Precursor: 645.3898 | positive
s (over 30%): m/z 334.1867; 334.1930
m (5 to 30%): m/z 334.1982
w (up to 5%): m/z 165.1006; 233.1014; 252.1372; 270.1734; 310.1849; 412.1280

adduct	[2M+Na]+
formula	C19H25N3O
smiles	CCN(CC)C(=O)CN1CC=C(c2c[nH]c3ccccc23)CC1
instrument	Bruker timsTOF Pro 2
collision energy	40 eV
ccs	248.4
